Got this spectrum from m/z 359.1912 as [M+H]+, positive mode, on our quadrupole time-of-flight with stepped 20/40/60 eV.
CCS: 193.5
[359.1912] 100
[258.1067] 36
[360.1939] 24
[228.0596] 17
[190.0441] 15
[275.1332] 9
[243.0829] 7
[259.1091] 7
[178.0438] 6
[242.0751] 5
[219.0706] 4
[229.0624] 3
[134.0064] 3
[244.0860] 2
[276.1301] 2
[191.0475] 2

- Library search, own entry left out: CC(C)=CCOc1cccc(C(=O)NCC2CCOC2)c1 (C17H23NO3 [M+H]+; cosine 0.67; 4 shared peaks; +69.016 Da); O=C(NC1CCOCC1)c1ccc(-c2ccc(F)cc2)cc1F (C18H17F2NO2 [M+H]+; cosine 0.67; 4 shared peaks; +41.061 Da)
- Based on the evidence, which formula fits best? C19H26N4OS
- Please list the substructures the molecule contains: amide; pyrrolidine; thiophene; pyrimidine
- Molecule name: N-{4,4-dimethyl-1-[6-(thiophen-2-yl)pyrimidin-4-yl]pyrrolidin-3-yl}-3-methylbutanamide
- Translate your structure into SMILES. CC(C)CC(=O)NC1CN(c2cc(-c3cccs3)ncn2)CC1(C)C
